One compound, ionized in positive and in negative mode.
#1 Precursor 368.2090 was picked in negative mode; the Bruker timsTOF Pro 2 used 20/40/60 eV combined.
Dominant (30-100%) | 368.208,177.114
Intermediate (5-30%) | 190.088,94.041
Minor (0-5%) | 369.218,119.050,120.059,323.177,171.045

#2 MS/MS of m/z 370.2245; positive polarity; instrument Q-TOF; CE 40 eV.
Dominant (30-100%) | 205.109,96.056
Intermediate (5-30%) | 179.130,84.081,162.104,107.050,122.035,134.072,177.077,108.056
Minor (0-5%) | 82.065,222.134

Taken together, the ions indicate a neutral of 369.2163 from 368.2090 as [M-H]-; 369.2172 from 370.2245 as [M+H]+.
Question: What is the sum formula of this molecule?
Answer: C20H27N5O2
Question: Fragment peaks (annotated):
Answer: from the [M+H]+ precursor, 205.109 C10H13N4O+, 179.130 C9H15N4+, 162.104 C9H12N3+, 96.056 C4H6N3+, 84.081 C5H10N+
Question: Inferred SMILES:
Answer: CC(CCc1ccc(O)cc1)NC(=O)N1CCC(Nc2cccnn2)CC1
